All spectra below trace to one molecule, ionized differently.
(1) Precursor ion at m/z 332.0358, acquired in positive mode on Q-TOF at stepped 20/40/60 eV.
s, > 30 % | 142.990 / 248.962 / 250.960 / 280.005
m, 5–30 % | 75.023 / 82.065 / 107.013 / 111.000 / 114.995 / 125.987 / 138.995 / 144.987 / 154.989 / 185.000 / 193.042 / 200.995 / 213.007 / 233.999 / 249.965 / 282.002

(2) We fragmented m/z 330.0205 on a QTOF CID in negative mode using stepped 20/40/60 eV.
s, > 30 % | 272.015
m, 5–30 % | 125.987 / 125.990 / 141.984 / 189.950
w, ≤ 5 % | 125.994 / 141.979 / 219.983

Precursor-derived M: 331.0285 from 332.0358 as [M+H]+, 331.0278 from 330.0205 as [M-H]-.
formula	C13H14ClNO5S
fragments	from the [M-H]- precursor, 272.015 C11H11ClNO3S-
smiles	CC#CCN(C)S(=O)(=O)c1ccc(OCC(=O)O)c(Cl)c1
name	2-{4-[(but-2-yn-1-yl)(methyl)sulfamoyl]-2-chlorophenoxy}acetic acid
